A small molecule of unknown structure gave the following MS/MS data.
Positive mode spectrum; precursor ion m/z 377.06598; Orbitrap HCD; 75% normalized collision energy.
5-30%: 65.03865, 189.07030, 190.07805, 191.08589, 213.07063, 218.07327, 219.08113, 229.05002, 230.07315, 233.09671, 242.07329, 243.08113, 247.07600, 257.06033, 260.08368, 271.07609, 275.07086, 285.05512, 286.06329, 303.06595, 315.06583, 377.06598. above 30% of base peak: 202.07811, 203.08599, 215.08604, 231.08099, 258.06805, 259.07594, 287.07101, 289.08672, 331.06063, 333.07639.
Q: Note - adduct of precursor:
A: [M+H]+
Q: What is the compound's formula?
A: C21H12O7
Q: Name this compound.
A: 5-Carboxyfluorescein
Q: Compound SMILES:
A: c12cc(C(=O)O)ccc1C1(OC2=O)c2ccc(O)cc2Oc2cc(O)ccc21
